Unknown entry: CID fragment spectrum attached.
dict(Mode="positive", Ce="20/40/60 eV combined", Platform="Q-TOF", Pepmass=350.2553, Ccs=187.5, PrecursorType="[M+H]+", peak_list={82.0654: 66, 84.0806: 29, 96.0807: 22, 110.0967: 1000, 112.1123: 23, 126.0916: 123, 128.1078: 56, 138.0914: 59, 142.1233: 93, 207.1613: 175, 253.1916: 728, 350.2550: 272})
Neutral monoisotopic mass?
349.2478
PRECURSOR_FORMULA:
C18H32N5O2+
Annotated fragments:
253.1916 C14H25N2O2+; 207.1613 C11H19N4+; 110.0967 C7H12N+
Write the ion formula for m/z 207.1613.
C11H19N4+
The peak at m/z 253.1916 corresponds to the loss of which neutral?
C4H7N3
Composition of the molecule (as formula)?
C18H31N5O2
Equivalents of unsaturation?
6
Which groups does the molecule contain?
amide; tertiary amine; morpholine; pyrrolidine
Putative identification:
2-{2-[(3,5-dimethyl-1H-1,2,4-triazol-1-yl)methyl]pyrrolidin-1-yl}-1-(2,6-dimethylmorpholin-4-yl)propan-1-one
What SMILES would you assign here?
Cc1nc(C)n(CC2CCCN2C(C)C(=O)N2CC(C)OC(C)C2)n1
